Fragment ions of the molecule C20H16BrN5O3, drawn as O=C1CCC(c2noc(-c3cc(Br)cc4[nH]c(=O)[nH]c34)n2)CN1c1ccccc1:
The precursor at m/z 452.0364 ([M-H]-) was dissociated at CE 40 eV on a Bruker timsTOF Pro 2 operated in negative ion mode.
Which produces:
strong (>30%): 277.945
medium (5-30%): 209.943 225.042 234.939 251.942 289.995 315.972 372.110 452.036
weak (<5%): 78.919 197.048 261.963 315.979
